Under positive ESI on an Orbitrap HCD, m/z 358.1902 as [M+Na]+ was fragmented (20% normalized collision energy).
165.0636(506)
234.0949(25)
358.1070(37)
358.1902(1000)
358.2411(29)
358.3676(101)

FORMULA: C18H26FN3O2
SMILES: CN(C)C(=O)CCNC(=O)N1CCC(Cc2cccc(F)c2)CC1
